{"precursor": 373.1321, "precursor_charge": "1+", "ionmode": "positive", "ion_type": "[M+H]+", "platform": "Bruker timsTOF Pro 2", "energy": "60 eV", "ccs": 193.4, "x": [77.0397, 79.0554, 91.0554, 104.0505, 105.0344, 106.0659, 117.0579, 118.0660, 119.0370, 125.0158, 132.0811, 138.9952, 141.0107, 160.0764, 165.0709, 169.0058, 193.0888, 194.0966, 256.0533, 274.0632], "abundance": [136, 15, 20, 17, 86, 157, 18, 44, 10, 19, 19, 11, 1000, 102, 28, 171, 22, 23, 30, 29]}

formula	C20H21ClN2O3
smiles	CCN(Cc1ccc(C(=O)O)c(Cl)c1)C1CCN(c2ccccc2)C1=O
